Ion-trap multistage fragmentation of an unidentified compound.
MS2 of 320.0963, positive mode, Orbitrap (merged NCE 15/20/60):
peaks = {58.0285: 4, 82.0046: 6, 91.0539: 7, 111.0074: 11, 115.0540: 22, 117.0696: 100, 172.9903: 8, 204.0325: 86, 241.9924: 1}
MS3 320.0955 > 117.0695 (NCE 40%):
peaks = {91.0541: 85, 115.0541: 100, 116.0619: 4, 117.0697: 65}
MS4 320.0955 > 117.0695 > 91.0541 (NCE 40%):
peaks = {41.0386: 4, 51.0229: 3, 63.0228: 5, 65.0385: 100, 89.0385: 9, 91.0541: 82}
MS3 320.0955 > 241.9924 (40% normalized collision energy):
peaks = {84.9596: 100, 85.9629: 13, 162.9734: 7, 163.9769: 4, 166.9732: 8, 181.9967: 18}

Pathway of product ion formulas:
C16H18NO4S+ -(C7H9NO4S)-> C9H9+ -(C2H2)-> C7H7+
Q: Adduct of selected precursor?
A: [M+H]+
Q: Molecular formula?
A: C16H17NO4S
Q: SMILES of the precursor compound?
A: CN(C(=O)c1ccc(S(C)(=O)=O)o1)C1CCc2ccccc21
